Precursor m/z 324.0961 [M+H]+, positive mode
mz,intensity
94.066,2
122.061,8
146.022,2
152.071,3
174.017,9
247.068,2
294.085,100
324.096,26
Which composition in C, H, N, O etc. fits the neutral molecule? C15H12F3N3O2. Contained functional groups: amide; pyridine; trifluoromethyl. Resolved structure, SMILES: O=C(Nc1cnc2c(c1)COCC2)c1ccc(C(F)(F)F)nc1. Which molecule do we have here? N-{5H,7H,8H-pyrano[4,3-b]pyridin-3-yl}-6-(trifluoromethyl)pyridine-3-carboxamide. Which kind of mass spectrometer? Bruker timsTOF Pro 2. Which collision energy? 40 eV. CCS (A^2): 177.9.
